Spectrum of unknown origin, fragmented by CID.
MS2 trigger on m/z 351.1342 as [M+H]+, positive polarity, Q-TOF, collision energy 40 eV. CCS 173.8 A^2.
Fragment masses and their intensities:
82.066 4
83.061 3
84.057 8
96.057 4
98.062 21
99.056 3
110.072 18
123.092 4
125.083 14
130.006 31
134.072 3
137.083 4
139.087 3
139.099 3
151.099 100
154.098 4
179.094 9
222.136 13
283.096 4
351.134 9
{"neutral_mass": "350.1258", "precursor_ion": "C15H20ClN6O2+", "fragments": "151.099 C7H11N4+; 130.006 C5H5ClNO+; 98.062 C5H8NO+", "formula": "C15H19ClN6O2", "rdbe": "9", "groups": "amide; tertiary amine; pyridine; aryl chloride", "smiles": "Cc1nnc2n1CC(C(=O)NCCOc1cncc(Cl)c1)N(C)C2"}
